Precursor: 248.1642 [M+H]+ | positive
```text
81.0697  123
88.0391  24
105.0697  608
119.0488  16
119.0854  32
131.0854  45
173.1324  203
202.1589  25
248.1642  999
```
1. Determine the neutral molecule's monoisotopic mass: 247.1572
2. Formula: C15H21NO2
3. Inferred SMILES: Cc1ccc(C2C(C)CCCN2CC(=O)O)cc1
4. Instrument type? Orbitrap ID-X
5. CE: NCE 20%
